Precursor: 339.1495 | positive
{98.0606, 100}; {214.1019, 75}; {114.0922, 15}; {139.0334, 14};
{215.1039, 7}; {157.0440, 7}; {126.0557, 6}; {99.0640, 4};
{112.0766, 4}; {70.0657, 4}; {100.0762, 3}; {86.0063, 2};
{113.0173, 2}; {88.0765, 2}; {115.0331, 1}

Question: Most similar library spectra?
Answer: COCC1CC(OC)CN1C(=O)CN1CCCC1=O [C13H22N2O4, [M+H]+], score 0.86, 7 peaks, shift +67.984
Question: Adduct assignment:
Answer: [M+H]+
Question: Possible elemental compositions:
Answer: C15H22N4O3S (+2.8 ppm), C16H15FN8 (+5.5 ppm), C9H22ClF3N6O2 (-6.7 ppm); 52 CHNOPSFCl formulas within 10 ppm
Question: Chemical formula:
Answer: C15H22N4O3S
Question: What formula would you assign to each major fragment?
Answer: 214.1019 C9H16N3OS+, 157.0440 C6H9N2OS+, 139.0334 C6H7N2S+, 126.0557 C6H8NO2+, 114.0922 C6H12NO+, 112.0766 C6H10NO+, 98.0606 C5H8NO+, 70.0657 C4H8N+
Question: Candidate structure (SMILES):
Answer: CN1CCOC(CN(C(=O)CN2CCCC2=O)c2nccs2)C1
Question: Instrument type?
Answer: Bruker timsTOF Pro 2
Question: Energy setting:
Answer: 40 eV
Question: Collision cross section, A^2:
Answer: 172.8
